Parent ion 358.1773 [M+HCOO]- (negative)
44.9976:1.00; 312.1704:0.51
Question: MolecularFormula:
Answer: C18H23N3O2
Question: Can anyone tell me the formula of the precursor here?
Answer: C19H24N3O4-
Question: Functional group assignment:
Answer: amide; tertiary amine; benzene ring; pyridine
Question: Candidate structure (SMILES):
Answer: c1c(C(=O)NCc2cccc(C)c2)ccc(=O)n1CCN(C)C
Question: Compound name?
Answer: 1-[2-(DIMETHYLAMINO)ETHYL]-N-[(3-METHYLPHENYL)METHYL]-6-OXO-1,6-DIHYDROPYRIDINE-3-CARBOXAMIDE
Question: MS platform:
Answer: Orbitrap ID-X
Question: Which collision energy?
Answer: NCE 15
